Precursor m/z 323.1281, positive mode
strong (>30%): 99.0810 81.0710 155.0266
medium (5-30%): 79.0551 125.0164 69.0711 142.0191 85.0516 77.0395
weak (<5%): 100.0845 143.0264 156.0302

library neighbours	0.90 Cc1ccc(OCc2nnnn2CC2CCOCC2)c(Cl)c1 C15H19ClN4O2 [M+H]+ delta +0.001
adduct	[M+H]+
candidate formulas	C15H19ClN4O2 (+3.6 ppm), C15H18F4O3 (+5.0 ppm), C12H23Cl2F3N2 (+5.5 ppm), C13H20F6S (+5.7 ppm); 59 CHNOPSFCl formulas within 10 ppm
formula	C15H19ClN4O2
diagnostic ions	125.0164 = chlorobenzyl; 77.0395 = phenyl
smiles	Cc1ccc(Cl)cc1OCc1nnnn1CC1CCOCC1
instrument	Bruker timsTOF Pro 2
collision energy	40 eV
ccs	179.1
